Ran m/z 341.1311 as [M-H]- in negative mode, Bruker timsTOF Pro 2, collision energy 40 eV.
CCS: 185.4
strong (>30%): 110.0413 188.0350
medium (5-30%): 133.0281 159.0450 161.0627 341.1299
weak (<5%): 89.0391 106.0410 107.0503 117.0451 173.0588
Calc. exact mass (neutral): 342.1380. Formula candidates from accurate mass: C19H19FN2O3 (+1.2 ppm), C11H20F6N2O3 (+1.7 ppm), C27H18 (-7.2 ppm), C13H24ClFN2O5 (+7.6 ppm); 63 CHNOPSFCl formulas within 10 ppm. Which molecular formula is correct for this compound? C19H19FN2O3. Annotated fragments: 188.0350 C10H6NO3-, 159.0450 C10H7O2-, 133.0281 C8H5O2-, 110.0413 C6H5FN-, 89.0391 C7H5-. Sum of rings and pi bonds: 11. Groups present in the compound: amide; lactam; phenol; benzene ring; aryl fluoride. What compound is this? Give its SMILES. c1(O)cccc(CC(=O)N(C)C2CCN(c3ccccc3F)C2=O)c1.
